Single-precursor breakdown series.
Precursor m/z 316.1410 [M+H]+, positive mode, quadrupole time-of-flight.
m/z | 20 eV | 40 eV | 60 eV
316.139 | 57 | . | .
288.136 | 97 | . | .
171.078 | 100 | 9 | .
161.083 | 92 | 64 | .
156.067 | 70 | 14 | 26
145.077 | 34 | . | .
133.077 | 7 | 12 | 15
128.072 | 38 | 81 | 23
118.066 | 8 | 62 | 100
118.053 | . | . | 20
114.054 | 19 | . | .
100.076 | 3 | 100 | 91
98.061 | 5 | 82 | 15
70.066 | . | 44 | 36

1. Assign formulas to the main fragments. 161.083 C8H9N4+, 156.067 C7H10NO3+, 128.072 C6H10NO2+, 114.054 C5H8NO2+, 100.076 C5H10NO+, 98.061 C5H8NO+, 70.066 C4H8N+
2. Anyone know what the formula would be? C15H17N5O3
3. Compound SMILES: Cc1ccc(-c2nnn(CC(=O)N3CCCC3C(=O)O)n2)cc1
